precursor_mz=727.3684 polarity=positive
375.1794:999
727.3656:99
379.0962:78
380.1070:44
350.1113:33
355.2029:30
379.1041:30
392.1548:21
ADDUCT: [2M+Na]+
FORMULA: C20H24N4O2
FRAGMENTS: 375.1794 C20H24N4NaO2+
INSTRUMENT: Bruker timsTOF Pro 2
COLLISION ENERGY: 20 eV
CCS: 271.4
